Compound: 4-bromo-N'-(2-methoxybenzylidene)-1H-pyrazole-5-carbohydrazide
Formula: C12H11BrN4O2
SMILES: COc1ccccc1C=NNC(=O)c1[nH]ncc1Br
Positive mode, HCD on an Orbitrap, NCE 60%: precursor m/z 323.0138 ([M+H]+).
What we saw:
|Ion m/z|Intensity|assignment|
|-----|-----|-----|
|65.0382|7|C5H5+|
|66.0096|15||
|77.0382|5|C6H5+|
|79.0538|25|C6H7+|
|91.0538|4|C7H7+|
|95.0487|22|C6H7O+|
|105.0443|12|C6H5N2+|
|106.0646|5|C7H8N+|
|107.0487|30|C7H7O+|
|116.9330|3||
|119.0361|3||
|121.0644|11||
|134.0596|5|C8H8NO+|
|151.0861|13|C8H11N2O+|
|172.9342|100|C4H2BrN2O+|
|190.9447|45||
